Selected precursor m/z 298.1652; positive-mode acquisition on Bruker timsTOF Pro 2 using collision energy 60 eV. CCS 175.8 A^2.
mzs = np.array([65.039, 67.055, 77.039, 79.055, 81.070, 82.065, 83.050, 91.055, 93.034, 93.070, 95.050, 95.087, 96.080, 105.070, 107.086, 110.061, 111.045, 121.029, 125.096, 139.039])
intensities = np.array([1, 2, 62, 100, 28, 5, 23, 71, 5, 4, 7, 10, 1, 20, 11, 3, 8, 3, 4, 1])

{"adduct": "[M+H]+", "formula": "C15H23NO5", "precursor_ion": "C15H24NO5+", "groups": "amide; alcohol", "smiles": "O=C(NC1CCCC2OCCC12)C1=CC(O)C(O)C(O)C1"}
